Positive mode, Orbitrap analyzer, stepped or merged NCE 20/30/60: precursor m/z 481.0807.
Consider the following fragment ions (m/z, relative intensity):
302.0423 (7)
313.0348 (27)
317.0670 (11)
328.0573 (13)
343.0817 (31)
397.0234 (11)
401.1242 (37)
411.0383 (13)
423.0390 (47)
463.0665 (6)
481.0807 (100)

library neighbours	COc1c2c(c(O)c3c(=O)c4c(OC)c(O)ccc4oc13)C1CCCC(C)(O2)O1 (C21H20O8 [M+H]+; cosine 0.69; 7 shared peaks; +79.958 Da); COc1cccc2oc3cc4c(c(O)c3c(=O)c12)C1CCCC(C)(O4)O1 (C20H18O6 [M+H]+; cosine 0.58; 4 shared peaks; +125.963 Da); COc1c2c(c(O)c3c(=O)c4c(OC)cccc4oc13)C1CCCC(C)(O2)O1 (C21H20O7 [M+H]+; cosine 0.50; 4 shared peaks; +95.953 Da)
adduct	[M+H]+
neutral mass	480.0726
formula	C21H20O11S
fragments	423.0390 C18H15O10S+, 411.0383 C17H15O10S+, 401.1242 C21H21O8+, 343.0817 C18H15O7+, 328.0573 C17H12O7+
smiles	COc1c2c(c(O)c3c(=O)c4c(OC)c(OS(=O)(=O)O)ccc4oc13)C1CCCC(C)(O2)O1
